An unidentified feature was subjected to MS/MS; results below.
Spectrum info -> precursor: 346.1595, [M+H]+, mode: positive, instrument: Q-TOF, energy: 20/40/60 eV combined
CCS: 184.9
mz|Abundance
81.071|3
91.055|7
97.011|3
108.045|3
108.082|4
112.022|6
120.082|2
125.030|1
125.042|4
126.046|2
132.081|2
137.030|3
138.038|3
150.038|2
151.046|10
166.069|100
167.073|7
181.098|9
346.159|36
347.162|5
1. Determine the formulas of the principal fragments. 181.098 C9H13N2O2+, 166.069 C9H12NS+, 151.046 C8H9NS+, 112.022 C5H6NS+, 108.045 C6H6NO+
2. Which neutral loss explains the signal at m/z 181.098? C9H11NS
3. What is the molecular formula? C18H23N3O2S
4. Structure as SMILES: CCN(Cc1nc2c(s1)CC(C)CC2)C(=O)c1cccc(=O)n1C
